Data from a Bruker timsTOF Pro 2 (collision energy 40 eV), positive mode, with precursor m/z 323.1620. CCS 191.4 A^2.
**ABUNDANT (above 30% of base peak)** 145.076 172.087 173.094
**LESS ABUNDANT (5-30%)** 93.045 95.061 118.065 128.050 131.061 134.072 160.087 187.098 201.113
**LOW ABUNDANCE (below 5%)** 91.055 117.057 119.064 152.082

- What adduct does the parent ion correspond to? [M+H]+
- Monoisotopic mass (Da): 322.1542
- Formula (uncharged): C17H18N6O
- Any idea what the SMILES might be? Cc1cnc(C(=O)N(C)C(C)c2ccc(-n3cncn3)cc2)cn1
